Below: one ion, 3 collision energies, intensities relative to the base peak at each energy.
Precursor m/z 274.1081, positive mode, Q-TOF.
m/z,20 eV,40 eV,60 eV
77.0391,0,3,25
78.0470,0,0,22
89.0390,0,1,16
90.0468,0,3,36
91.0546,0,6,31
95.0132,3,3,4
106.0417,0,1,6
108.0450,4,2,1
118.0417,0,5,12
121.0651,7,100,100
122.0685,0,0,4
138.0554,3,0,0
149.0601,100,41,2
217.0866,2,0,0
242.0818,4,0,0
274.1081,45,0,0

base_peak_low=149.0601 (C9H9O2+); base_peak_high=121.0651 (C8H9O+)
Q: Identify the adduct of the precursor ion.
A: [M+H]+
Q: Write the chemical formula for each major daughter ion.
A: 149.0601 C9H9O2+; 121.0651 C8H9O+; 118.0417 C8H6O+; 91.0546 C7H7+; 90.0468 C7H6+; 89.0390 C7H5+; 78.0470 C6H6+; 77.0391 C6H5+
Q: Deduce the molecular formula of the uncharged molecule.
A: C15H15NO4
Q: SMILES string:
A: COC(=O)c1ccc(CN(C)C(=O)c2ccco2)cc1
